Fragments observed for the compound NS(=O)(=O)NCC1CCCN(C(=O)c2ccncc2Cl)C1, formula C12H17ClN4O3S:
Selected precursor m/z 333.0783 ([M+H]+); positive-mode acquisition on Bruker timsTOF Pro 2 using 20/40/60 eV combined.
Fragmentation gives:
MODERATE [5-30%]: 114.0114 / 236.0959 / 237.0838 / 254.1060 | MAJOR [30-100%]: 111.9959 / 139.9909 / 316.0529 / 333.0792
Ion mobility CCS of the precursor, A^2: 169.0
